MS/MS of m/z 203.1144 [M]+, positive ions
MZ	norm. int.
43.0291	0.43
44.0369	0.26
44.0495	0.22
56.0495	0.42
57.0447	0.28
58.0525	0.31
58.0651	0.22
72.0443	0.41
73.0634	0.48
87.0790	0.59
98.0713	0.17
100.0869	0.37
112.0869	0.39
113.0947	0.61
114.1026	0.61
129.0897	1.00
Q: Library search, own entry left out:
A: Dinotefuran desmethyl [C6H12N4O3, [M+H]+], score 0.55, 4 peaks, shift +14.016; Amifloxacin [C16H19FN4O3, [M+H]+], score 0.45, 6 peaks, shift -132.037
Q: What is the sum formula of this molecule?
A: C7H15N4O3+
Q: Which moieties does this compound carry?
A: guanidine
Q: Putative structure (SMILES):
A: CN=C(NCC1CCOC1)N[N+](=O)O
Q: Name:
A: (+)-Dinotefuran
Q: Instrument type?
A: Orbitrap ID-X, MSn scans merged into one pseudo-MS2
Q: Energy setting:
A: stepped or merged NCE 15/20/40/60
